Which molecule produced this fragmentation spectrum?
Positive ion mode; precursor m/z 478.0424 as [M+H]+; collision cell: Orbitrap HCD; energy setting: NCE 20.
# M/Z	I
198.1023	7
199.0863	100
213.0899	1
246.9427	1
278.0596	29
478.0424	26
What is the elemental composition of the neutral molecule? C20H20BrN3O4S. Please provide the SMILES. c1cc(Br)cc(S(=O)(=O)NCCn2nc(-c3ccccc3)ccc2=O)c1OCC.
